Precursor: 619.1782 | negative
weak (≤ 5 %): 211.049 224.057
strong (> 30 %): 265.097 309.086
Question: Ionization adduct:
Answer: [2M-H]-
Question: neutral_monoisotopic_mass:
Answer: 310.0929
Question: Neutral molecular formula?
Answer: C15H13F3N2O2
Question: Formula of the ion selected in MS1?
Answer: C30H25F6N4O4-
Question: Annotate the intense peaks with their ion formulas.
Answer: 309.086 C15H12F3N2O2-
Question: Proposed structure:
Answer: O=C(O)C1CCN(c2ccnc3cc(C(F)(F)F)ccc23)C1
Question: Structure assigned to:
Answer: 1-[7-(trifluoromethyl)quinolin-4-yl]pyrrolidine-3-carboxylic acid
Question: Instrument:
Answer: Bruker timsTOF Pro 2
Question: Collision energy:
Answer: 40 eV
Question: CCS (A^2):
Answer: 232.9
